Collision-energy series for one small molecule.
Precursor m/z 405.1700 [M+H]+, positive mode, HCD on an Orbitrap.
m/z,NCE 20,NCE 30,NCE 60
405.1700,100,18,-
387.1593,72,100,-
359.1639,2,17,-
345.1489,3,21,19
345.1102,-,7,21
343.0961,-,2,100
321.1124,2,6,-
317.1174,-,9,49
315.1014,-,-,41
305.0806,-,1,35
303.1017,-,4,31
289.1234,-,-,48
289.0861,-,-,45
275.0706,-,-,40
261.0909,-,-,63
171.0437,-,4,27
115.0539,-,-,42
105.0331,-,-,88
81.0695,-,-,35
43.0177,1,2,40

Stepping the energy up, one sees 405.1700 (C25H25O5+) lose its lead to 343.0961 (C22H15O4+).
Fragment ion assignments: 387.1593 C25H23O4+; 359.1639 C24H23O3+; 345.1489 C23H21O3+; 343.0961 C22H15O4+; 317.1174 C21H17O3+; 315.1014 C21H15O3+; 305.0806 C19H13O4+; 303.1017 C20H15O3+
Formula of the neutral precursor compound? C25H24O5
What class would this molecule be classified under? Neoflavonoids / Prenylated neoflavonoids
Top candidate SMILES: CCC(C)C(=O)c1c2c(c3oc(=O)cc(-c4ccccc4)c3c1O)C=CC(C)(C)O2
Name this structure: MAB5
Top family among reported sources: Calophyllaceae
